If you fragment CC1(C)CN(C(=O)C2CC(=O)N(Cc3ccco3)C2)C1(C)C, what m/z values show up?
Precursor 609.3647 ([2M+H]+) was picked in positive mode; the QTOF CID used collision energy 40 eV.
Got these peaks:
81.034: 0.422 C5H5O+, 153.067: 0.171 C7H9N2O2+, 177.127: 0.027, 179.105: 0.026 C11H15O2+, 181.100: 0.030, 196.134: 0.033 C11H18NO2+, 208.132: 0.092 C12H18NO2+, 221.092: 0.209 C11H13N2O3+, 237.161: 1.000 C13H21N2O2+, 249.122: 0.032 C13H17N2O3+, 305.186: 0.806 C17H25N2O3+
